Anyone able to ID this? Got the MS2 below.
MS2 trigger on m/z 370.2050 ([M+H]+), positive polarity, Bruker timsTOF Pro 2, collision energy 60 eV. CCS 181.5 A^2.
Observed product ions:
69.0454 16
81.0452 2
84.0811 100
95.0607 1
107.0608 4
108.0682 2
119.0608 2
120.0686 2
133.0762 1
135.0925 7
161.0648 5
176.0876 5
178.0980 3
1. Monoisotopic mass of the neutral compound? 369.1965
2. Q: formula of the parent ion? C20H25FN5O+
3. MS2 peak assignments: 176.0876 C11H11FN+, 161.0648 C10H8FN+, 107.0608 C6H7N2+, 84.0811 C5H10N+, 69.0454 C3H5N2+
4. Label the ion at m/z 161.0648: C10H8FN+
5. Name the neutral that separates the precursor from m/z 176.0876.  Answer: C9H14N4O
6. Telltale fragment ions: 84.0811 = tetrahydropyridinium (piperidine type)
7. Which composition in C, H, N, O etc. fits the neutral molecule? C20H24FN5O
8. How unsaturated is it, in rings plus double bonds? 11
9. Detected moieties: urea, benzene ring, indole, piperidine, imidazole, aryl fluoride
10. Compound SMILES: Cn1cc(CCNC(=O)N2CCCCC2c2ncc[nH]2)c2ccc(F)cc21
